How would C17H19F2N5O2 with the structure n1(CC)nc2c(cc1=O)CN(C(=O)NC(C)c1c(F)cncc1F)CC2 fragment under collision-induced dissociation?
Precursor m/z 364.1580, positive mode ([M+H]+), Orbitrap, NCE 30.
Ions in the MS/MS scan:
strong (>30%): 205.108 [C10H13N4O+] 180.112 178.097 [C9H12N3O+]
medium (5-30%): 364.158 [C17H20F2N5O2+] 206.091 179.106 167.016 140.050
